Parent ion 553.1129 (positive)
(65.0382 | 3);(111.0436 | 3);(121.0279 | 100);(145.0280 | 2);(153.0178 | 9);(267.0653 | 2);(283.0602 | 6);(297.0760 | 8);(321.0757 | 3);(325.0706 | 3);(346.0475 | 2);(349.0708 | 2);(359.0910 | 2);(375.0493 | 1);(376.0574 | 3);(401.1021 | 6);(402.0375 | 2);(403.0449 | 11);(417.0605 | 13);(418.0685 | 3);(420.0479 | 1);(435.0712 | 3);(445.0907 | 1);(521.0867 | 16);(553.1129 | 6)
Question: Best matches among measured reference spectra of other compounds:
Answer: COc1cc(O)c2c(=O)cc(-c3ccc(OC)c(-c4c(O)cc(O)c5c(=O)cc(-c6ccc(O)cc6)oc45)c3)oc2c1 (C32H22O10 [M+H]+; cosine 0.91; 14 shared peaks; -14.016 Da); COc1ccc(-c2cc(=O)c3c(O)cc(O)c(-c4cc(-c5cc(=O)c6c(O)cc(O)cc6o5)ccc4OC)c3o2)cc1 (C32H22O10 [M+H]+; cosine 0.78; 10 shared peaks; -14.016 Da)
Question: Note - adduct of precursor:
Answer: [M+H]+
Question: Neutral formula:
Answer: C31H20O10
Question: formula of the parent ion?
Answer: C31H21O10+
Question: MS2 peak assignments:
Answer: 521.0867 C30H17O9+; 418.0685 C23H14O8+; 417.0605 C23H13O8+; 401.1021 C24H17O6+; 283.0602 C16H11O5+; 153.0178 C7H5O4+; 65.0382 C5H5+
Question: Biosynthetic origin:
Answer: Shikimates and Phenylpropanoids > Flavonoids > Flavones
Question: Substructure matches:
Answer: phenol; methoxy; benzene ring
Question: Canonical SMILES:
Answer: COc1ccc(-c2cc(=O)c3c(O)cc(O)cc3o2)cc1-c1c(O)cc(O)c2c(=O)cc(-c3ccc(O)cc3)oc12
Question: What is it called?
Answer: Bilobetin
Question: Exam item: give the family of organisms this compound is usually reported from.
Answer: Ginkgoaceae
Question: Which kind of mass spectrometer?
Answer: Orbitrap ID-X
Question: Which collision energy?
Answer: 60% (normalized)
